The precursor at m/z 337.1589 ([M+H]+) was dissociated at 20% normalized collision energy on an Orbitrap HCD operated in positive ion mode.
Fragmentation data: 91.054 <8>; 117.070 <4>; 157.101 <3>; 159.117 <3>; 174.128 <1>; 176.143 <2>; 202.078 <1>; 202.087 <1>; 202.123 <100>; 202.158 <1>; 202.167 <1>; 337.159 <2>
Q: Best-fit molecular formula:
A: C17H24N2O3S
Q: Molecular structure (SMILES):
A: O=C(NC1CCS(=O)(=O)C1)N1CCC(Cc2ccccc2)CC1
